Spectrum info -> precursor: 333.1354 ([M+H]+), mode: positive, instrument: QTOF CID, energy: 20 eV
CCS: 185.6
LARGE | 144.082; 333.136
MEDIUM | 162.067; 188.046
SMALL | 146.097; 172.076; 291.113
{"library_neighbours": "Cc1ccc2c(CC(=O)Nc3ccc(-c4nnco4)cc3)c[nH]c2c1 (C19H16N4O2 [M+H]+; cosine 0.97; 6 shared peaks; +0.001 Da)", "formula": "C19H16N4O2", "fragments": "188.046 C9H6N3O2+; 162.067 C8H8N3O+; 144.082 C10H10N+", "smiles": "Cc1cccc2[nH]cc(CC(=O)Nc3ccc(-c4nnco4)cc3)c12"}
